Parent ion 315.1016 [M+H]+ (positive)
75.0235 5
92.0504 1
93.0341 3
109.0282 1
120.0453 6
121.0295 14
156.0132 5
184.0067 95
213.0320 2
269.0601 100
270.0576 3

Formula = C13H18N2O5S
Fragments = 269.0601 C11H13N2O4S+; 184.0067 C7H6NO3S+; 156.0132 C6H6NO2S+; 120.0453 C7H6NO+; 75.0235 C6H3+
Rdbe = 6
Smiles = CCOC(=O)C(C)CNC(=O)c1ccc(S(N)(=O)=O)cc1
Instrument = Bruker timsTOF Pro 2
Collision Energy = 20/40/60 eV combined
